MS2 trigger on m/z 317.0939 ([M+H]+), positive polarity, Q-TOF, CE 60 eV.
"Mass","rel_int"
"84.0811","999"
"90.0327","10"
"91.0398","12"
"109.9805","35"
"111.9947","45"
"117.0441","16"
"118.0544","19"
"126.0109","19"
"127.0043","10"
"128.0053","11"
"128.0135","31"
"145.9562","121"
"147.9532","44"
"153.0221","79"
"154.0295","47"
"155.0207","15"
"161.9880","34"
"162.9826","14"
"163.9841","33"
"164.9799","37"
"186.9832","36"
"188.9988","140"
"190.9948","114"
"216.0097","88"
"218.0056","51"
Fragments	216.0097 C8H8Cl2N3+; 188.9988 C7H7Cl2N2+; 186.9832 C7H5Cl2N2+; 153.0221 C7H6ClN2+; 145.9562 C5H2Cl2N+; 111.9947 C5H3ClN+; 109.9805 C5HClN+; 84.0811 C5H10N+
Formula	C13H18Cl2N4O
Rdbe	6
Groups	amide, tertiary amine, aniline nitrogen, pyridine, aryl chloride
Smiles	CCN1CCC1C(=O)NCCNc1ncc(Cl)cc1Cl
Name	N-{2-[(3,5-dichloropyridin-2-yl)amino]ethyl}-1-ethylazetidine-2-carboxamide
